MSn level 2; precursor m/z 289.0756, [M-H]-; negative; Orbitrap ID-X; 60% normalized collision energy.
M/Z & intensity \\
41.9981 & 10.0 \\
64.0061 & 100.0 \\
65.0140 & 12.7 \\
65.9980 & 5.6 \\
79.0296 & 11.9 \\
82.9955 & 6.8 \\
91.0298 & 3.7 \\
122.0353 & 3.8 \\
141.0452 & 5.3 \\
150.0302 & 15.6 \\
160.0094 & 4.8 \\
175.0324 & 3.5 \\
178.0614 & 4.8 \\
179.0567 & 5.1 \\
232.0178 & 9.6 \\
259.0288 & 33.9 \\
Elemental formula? C13H14N4O2S. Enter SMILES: CC(Nc1c(C#N)c(=O)n(C)c(=O)n1C)c1ccsc1.
